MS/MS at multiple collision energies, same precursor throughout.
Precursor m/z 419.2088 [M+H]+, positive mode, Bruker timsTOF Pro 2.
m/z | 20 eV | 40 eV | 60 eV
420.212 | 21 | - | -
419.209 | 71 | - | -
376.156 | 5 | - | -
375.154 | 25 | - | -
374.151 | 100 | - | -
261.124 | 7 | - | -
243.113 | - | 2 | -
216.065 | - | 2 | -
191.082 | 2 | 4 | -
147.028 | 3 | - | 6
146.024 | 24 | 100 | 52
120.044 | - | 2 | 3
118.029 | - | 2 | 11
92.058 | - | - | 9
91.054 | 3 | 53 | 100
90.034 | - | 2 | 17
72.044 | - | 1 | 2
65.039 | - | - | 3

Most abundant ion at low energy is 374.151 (C22H20N3O3+); at high energy it is 91.054 (C7H7+).
1. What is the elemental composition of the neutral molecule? C24H26N4O3
2. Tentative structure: CN(C)C(=O)c1ccc(NC(=O)C2CCOC2c2cnn(Cc3ccccc3)c2)cc1
3. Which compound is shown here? (2S,3S)-2-(1-benzyl-1H-pyrazol-4-yl)-N-[4-(dimethylcarbamoyl)phenyl]oxolane-3-carboxamide
